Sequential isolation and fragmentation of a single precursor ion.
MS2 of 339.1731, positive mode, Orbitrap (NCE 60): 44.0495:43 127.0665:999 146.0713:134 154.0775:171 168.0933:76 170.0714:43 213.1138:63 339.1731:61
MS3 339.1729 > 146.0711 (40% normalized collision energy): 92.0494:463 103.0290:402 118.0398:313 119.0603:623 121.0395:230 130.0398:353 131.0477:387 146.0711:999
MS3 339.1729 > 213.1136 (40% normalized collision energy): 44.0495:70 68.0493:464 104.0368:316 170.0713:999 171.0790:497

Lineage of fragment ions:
C18H20FN6+ -(C10H12FN3)-> C8H8N3+
C18H20FN6+ -(C6H7FN2)-> C12H13N4+
By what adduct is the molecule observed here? [M+H]+
Give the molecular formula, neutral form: C18H19FN6
Structure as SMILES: CCc1ncnc(N2CC3CN(c4ccc(C#N)nc4)CC3C2)c1F
